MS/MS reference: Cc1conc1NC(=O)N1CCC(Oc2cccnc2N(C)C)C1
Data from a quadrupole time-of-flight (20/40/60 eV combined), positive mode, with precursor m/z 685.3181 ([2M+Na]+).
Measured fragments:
{{147.0169, 6} C5H4N2NaO2+; {230.1273, 45} C11H17N3NaO+; {354.1539, 100} C16H21N5NaO3+}
Collision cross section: 258.0
